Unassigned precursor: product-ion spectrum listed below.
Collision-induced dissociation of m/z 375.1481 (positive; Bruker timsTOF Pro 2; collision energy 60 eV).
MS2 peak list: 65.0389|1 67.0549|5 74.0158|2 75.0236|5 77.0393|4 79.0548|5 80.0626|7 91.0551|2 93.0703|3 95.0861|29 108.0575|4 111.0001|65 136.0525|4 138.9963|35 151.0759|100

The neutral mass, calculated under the [M+H]+ assumption, is 375.1481 - 1.0073 = 374.1408 Da.
Mass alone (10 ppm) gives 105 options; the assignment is C20H23ClN2O3, error +2.9 ppm, RDBE 10.
Top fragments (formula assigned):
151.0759 C9H11O2+, loss of C11H13ClN2O
138.9963 C7H4ClO+, loss of C13H20N2O2
111.0001 C6H4Cl+, loss of C14H20N2O3
95.0861 C7H11+, loss of C13H13ClN2O3
80.0626 C6H8+, loss of C14H16ClN2O3
79.0548 C6H7+, loss of C14H17ClN2O3
77.0393 C6H5+, loss of C14H19ClN2O3; phenyl
75.0236 C6H3+, loss of C14H21ClN2O3
67.0549 C5H7+, loss of C15H17ClN2O3
Structure: CCc1cc(C(=O)N2CCN(C(=O)c3cccc(Cl)c3)CC2)oc1CC (C20H23ClN2O3).
